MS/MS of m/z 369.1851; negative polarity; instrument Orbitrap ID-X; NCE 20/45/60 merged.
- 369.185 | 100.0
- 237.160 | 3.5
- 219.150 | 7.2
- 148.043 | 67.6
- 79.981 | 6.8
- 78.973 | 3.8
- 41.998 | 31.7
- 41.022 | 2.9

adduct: [M-H]-
candidate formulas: C18H30N2O4S (-0.7 ppm), C17H28FN4O2P (-2.7 ppm), C15H31FN2O5S (-3.8 ppm), C17H33F2O2PS (+4.5 ppm); 31 CHNOPSFCl formulas within 5 ppm
formula: C18H30N2O4S
smiles: O=C(NC1CCC(C(=O)NS(=O)(=O)CC2CCC2)CC1)C1CCCC1
name: N-cyclobutylmethanesulfonyl-4-cyclopentaneamidocyclohexane-1-carboxamide
